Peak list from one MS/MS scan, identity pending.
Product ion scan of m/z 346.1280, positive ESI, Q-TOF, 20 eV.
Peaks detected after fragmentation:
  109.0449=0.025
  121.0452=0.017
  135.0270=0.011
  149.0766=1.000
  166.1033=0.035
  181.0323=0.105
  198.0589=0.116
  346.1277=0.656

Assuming [M+H]+, what neutral mass results? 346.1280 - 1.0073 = 345.1207 Da.
Mass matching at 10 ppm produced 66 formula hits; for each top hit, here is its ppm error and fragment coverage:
C12H20FN7S2 +0.5 ppm, 100%
C14H15F4N5O -1.6 ppm, 100%
C19H20FNO2S +2.4 ppm, 100%
C11H16FN7O5 +3.0 ppm, 100%
C11H19N7O4S -3.5 ppm, 100%
Coverage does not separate C19H20FNO2S from C12H20FN7S2; the formula is C19H20FNO2S (+2.4 ppm, RDBE 10).
Main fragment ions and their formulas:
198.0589 C9H12NO2S+, loss of C10H9F
181.0323 C9H9O2S+, loss of C10H12FN
166.1033 C10H13FN+, loss of C9H8O2S
149.0766 C10H10F+, loss of C9H11NO2S
Substructures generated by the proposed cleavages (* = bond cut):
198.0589 *NC1CCS(=O)(=O)c2ccccc21
181.0323 *C1CCS(=O)(=O)c2ccccc21
166.1033 *NCC1(c2ccccc2F)CC1
149.0766 *CC1(c2ccccc2F)CC1
Record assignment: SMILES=O=S1(=O)CCC(NCC2(c3ccccc3F)CC2)c2ccccc21; formula=C19H20FNO2S
